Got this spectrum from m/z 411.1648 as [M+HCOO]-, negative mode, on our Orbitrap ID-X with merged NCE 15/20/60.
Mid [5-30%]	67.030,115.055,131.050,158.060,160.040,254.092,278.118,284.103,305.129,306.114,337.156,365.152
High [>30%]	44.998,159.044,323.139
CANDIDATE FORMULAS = C16H18N10O (+0.3 ppm), C18H21F3N4O (-0.4 ppm), C17H32Cl2N2S (+0.7 ppm), C15H31ClN4S2 (-3.5 ppm), C16H26F3N2O2P (-4.9 ppm); 32 CHNOPSFCl formulas within 5 ppm
FORMULA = C18H21F3N4O
FRAGMENTS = 158.060 C10H8NO-; 131.050 C9H7O-; 67.030 C3H3N2-
NAME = N-{[2-(1H-pyrazol-1-yl)phenyl]methyl}-1-(2,2,2-trifluoroethyl)piperidine-3-carboxamide
SMILES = O=C(NCc1ccccc1-n1cccn1)C1CCCN(CC(F)(F)F)C1
